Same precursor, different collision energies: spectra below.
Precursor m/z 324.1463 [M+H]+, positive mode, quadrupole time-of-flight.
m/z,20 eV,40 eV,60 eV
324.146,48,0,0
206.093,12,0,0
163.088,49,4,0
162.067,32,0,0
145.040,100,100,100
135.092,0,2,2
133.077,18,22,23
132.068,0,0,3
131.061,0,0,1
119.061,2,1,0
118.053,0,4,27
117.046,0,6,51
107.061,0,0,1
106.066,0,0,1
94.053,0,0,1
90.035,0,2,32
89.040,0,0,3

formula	C17H17N5O2
smiles	O=C(NC1(c2ncccn2)CCOCC1)c1ccc2cccnn12
